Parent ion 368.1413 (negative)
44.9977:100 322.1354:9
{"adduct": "[M+HCOO]-", "formula": "C19H18FN3O", "groups": "amide, benzene ring, pyridine, imidazole, aryl fluoride", "smiles": "O=C(CCc1c(-c2ccc(F)cc2)nc2ccccn12)NC1CC1", "instrument": "Orbitrap ID-X", "collision_energy": "15% (normalized)"}
